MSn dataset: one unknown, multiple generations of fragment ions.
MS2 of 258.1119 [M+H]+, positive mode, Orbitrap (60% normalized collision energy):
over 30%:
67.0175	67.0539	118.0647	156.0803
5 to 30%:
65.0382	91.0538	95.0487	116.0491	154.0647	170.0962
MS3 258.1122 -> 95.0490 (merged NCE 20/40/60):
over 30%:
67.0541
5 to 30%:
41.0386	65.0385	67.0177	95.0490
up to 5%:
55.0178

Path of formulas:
C15H16NO3+ -(C9H9NO2)-> C6H7O+
Formula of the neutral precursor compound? C15H15NO3
Deduced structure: O=C(O)C1CN(C(=O)C2CC23CC3)c2ccccc21
What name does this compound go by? 1-{spiro[2.2]pentane-1-carbonyl}-2,3-dihydro-1H-indole-3-carboxylic acid
